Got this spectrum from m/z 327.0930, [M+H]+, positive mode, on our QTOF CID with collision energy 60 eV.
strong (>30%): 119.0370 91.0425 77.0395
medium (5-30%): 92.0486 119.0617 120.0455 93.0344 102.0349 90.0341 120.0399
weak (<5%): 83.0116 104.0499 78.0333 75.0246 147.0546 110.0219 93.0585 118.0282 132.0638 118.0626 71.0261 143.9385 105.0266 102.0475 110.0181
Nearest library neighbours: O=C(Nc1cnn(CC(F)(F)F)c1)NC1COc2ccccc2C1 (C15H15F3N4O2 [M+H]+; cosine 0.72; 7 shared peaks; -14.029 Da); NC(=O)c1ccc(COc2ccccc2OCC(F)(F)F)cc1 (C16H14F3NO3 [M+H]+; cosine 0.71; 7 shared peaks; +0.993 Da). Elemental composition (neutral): C11H9F3N8O. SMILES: O=c1n(Cc2nnnn2CC(F)(F)F)nnn1-c1ccccc1.
